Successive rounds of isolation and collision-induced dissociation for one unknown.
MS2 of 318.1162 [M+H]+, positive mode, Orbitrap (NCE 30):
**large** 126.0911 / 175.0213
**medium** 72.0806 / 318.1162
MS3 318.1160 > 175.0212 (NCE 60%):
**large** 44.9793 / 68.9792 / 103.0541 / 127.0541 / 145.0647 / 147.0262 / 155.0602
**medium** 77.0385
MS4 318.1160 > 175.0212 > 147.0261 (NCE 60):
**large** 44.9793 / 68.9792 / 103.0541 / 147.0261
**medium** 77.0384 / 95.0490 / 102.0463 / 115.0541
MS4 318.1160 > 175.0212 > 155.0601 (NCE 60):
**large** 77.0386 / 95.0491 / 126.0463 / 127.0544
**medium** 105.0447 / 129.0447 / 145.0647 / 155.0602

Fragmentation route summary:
C17H20NO3S+ -(C7H13NO2)-> C10H7OS+ -(CO)-> C9H7S+
FORMULA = C17H19NO3S
SMILES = O=C(CCS(=O)(=O)c1ccc2ccccc2c1)N1CCCC1
